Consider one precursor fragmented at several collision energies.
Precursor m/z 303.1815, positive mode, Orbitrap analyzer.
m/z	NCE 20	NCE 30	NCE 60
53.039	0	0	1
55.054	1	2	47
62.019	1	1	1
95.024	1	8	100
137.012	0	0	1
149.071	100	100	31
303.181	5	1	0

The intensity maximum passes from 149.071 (C8H9N2O+) at low energy to 95.024 (C4H3N2O+) at high energy.
- How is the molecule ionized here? [M+H]+
- Which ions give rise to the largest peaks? 149.071 C8H9N2O+, 95.024 C4H3N2O+, 55.054 C4H7+
- Provide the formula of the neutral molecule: C16H22N4O2
- Canonical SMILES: CN1CC2C(CCCN2C(=O)c2cnn(C3CCC3)c2)C1=O
